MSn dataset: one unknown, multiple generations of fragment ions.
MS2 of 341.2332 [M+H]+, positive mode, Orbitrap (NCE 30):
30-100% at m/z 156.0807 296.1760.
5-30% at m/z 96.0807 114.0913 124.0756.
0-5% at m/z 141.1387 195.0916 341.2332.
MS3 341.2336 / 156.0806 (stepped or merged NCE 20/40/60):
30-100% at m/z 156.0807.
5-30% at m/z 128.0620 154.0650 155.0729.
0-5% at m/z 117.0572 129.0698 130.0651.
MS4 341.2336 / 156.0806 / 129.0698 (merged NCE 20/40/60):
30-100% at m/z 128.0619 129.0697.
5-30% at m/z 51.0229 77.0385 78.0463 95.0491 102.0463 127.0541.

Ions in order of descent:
C20H29N4O+, minus C9H19N3O gives C11H10N+, minus CHN gives C10H9+
Formula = C20H28N4O
Smiles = CN(C)C1CCCN(CC(=O)NCCc2cccc3cccnc23)C1
